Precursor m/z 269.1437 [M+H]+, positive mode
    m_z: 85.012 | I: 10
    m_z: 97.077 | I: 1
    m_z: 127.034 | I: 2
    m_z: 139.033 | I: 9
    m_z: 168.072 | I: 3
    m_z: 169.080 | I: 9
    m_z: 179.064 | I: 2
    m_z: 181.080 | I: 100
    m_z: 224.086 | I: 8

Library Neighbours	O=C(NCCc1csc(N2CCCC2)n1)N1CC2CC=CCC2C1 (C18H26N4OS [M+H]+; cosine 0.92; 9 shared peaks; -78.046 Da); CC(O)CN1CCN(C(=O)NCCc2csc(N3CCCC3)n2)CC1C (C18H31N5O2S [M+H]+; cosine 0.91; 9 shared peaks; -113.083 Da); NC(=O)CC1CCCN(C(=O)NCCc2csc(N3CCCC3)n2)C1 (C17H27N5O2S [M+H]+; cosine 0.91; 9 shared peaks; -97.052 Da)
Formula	C12H20N4OS
Fragments	224.086 C10H14N3OS+; 181.080 C9H13N2S+; 169.080 C8H13N2S+; 139.033 C6H7N2S+
Neutral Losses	C2H7N (dimethylamine or ethylamine) to 224.086
Rdbe	5
Smiles	CCNC(=O)NCCc1csc(N2CCCC2)n1
Name	3-ethyl-1-{2-[2-(pyrrolidin-1-yl)-1,3-thiazol-4-yl]ethyl}urea
Instrument	Bruker timsTOF Pro 2
Collision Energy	40 eV
Ccs	161.1
